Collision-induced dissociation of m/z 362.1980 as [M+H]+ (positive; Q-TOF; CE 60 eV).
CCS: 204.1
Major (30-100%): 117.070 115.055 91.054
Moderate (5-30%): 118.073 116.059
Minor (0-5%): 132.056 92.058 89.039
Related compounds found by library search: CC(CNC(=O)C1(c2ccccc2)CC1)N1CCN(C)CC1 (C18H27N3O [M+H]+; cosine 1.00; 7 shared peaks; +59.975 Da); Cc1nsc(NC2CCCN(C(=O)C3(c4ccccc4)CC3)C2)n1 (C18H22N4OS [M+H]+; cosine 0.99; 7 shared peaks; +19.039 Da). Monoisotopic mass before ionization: 361.1903. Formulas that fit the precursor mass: C18H32FNOS2 (-0.6 ppm), C21H23N5O (+1.3 ppm), C18H29F2NO2S (+5.6 ppm); 43 CHNOPSFCl formulas within 10 ppm. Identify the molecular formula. C21H23N5O. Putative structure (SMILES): Cc1[nH]nc2ncc(C(=O)N3CCN(CC=Cc4ccccc4)CC3)cc12.
